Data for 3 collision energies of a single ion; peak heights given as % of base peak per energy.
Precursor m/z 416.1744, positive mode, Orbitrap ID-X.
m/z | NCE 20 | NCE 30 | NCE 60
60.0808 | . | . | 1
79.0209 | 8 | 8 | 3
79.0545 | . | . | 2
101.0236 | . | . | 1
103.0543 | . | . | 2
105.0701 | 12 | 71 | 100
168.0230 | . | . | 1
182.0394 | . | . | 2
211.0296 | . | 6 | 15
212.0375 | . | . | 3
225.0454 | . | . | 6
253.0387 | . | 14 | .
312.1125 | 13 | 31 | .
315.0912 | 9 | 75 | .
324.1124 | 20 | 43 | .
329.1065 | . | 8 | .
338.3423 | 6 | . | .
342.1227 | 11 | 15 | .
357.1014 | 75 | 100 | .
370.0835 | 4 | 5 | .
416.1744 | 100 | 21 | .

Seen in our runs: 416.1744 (C20H26N5O3S+) tops the low-energy scan, 105.0701 (C8H9+) tops the high-energy scan.
- Precursor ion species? [M+H]+
- Formula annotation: C20H25N5O3S
- Structure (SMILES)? CCCNC(=O)CSc1nc2c(c(=O)n(Cc3ccc(C)cc3)c(=O)n2C)n1C
